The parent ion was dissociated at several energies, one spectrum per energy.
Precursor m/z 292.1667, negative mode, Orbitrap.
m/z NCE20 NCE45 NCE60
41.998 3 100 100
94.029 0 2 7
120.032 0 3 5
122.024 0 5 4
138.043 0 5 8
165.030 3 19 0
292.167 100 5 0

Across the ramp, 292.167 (C15H22N3O3-) is the base peak at the low end and 41.998 (CNO-) at the high end.
1. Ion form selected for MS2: [M-H]-
2. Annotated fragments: 165.030 C7H5N2O3-; 41.998 CNO-
3. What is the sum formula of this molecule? C15H23N3O3
4. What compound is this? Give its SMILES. Cc1[nH]c(=O)[nH]c(=O)c1CC(=O)N1CC(C)CCCC1C
